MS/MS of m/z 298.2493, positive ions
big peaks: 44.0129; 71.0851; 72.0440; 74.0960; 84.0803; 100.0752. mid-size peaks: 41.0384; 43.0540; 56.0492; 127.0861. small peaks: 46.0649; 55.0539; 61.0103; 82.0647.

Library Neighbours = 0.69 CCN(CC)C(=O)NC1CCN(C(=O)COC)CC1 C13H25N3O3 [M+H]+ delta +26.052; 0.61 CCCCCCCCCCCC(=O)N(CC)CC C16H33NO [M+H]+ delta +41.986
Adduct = [M+H]+
Neutral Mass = 297.2416
Candidate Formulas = C16H31N3O2 (+1.3 ppm)
Formula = C16H31N3O2
Fragments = 127.0861 C6H11N2O+; 100.0752 C5H10NO+; 84.0803 C5H10N+; 74.0960 C4H12N+; 72.0440 C3H6NO+; 71.0851 C5H11+; 44.0129 CH2NO+; 43.0540 C3H7+
Diagnostic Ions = 84.0803 = tetrahydropyridinium (piperidine type)
Smiles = CCC(CC)C(=O)N1CCC(NC(=O)N(CC)CC)CC1
Instrument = Orbitrap ID-X
Collision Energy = 60% (normalized)
